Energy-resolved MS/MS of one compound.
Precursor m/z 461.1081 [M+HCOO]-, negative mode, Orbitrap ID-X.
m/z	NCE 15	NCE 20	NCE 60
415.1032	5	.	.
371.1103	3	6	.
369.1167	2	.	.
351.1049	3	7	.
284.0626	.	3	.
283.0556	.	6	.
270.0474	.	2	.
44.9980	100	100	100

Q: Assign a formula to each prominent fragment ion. 44.9980 CHO2-
What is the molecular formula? C20H15F3N4O3
Best-matching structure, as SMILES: NC1C2CN(c3nc4c(cc3F)c(=O)c(C(=O)O)cn4-c3ccc(F)cc3F)CC12
Compound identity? Trovafloxacin
